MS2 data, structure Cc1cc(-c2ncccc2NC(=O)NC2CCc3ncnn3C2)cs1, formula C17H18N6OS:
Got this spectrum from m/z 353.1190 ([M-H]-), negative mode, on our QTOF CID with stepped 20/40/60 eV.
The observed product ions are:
Dominant, 30-100%: [189.049]
Intermediate, 5-30%: [117.045, 131.061, 155.061, 174.026]
Minor, 0-5%: [141.046]
Collision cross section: 188.5
